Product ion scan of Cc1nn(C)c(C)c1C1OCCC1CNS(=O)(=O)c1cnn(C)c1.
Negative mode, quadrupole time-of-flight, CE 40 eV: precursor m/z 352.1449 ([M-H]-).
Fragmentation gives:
[(352.145,207) C15H22N5O3S-; (272.109,42) C11H18N3O3S-; (259.156,73); (160.019,436) C4H6N3O2S-; (149.107,26) C9H13N2-; (145.008,257) C4H5N2O2S-; (115.981,27) C3H2NO2S-; (81.046,999) C4H5N2-; (77.966,201) NO2S-; (63.963,45) O2S-]
CCS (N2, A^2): 185.6
